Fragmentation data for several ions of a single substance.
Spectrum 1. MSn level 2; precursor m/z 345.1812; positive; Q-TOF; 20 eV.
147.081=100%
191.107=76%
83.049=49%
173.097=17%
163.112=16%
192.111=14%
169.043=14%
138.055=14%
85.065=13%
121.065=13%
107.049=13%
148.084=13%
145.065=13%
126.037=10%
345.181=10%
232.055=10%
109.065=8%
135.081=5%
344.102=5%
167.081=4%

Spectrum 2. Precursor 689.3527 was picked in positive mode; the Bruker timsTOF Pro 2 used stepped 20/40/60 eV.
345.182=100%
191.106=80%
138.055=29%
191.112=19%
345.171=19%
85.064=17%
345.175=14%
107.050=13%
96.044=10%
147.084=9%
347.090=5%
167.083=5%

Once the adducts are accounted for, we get 344.1739 from 345.1812 as [M+H]+, 344.1727 from 689.3527 as [2M+H]+.
FORMULA: C19H24N2O4
FRAGMENTS: from the [M+H]+ precursor, 191.107 C12H15O2+, 173.097 C12H13O+, 163.112 C11H15O+, 147.081 C10H11O+, 83.049 C5H7O+
SMILES: CCc1noc(C)c1C(=O)NCc1ccc(OCC2CCCO2)cc1
